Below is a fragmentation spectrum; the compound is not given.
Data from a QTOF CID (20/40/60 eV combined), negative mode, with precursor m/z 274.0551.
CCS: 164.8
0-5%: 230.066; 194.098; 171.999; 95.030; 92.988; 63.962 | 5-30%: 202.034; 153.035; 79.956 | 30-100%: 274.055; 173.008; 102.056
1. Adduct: [M-H]-
2. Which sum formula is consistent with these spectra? C11H14FNO4S
3. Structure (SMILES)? CC(C(=O)O)N(C)S(=O)(=O)Cc1ccc(F)cc1
